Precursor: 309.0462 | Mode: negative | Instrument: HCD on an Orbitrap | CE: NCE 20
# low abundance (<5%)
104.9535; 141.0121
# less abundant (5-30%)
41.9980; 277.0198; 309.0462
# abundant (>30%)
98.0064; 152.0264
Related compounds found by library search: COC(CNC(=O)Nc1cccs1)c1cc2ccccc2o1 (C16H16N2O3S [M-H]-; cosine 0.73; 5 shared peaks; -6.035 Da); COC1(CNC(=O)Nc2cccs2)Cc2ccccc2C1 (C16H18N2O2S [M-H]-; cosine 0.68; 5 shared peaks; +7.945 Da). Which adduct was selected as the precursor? [M-H]-. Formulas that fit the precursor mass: C7H18Cl2FN4O2P (+2.0 ppm), C8H15F4N2O2PS (+2.2 ppm), C14H15ClN2O2S (-2.6 ppm), C6H14Cl2F2N6O2 (+3.7 ppm), C11H10N4O7 (-4.7 ppm); 44 CHNOPSFCl formulas within 5 ppm. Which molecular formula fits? C14H15ClN2O2S. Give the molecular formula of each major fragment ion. 277.0198 C13H10ClN2OS-; 98.0064 C4H4NS-; 41.9980 CNO-. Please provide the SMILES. COC(CNC(=O)Nc1cccs1)c1ccccc1Cl.
